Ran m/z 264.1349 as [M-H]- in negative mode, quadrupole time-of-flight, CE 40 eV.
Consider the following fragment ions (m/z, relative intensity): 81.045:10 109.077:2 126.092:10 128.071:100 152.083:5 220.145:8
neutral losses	CO2 (carbon dioxide) to 220.145
formula	C13H19N3O3
smiles	Cn1cc(CCC(=O)N2CCCC(C(=O)O)C2)cn1
